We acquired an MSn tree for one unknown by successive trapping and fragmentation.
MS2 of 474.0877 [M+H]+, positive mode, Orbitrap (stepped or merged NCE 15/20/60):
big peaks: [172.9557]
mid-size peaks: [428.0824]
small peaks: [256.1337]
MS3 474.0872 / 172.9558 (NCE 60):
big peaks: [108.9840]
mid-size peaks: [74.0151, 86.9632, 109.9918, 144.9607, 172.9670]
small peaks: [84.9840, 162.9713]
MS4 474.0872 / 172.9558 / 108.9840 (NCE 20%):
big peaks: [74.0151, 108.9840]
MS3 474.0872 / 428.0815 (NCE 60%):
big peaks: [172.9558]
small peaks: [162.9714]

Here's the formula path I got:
C24H22Cl2NO5+, minus C17H19NO4 gives C7H3Cl2O+, minus CHClO gives C6H2Cl+
C24H22Cl2NO5+, minus CH2O2 gives C23H20Cl2NO3+
formula	C24H21Cl2NO5
class	Amino acids, peptides, and analogues
smiles	O=C(NC(Cc1ccc(-c2c(OC)cccc2OC)cc1)C(=O)O)c1c(Cl)cccc1Cl
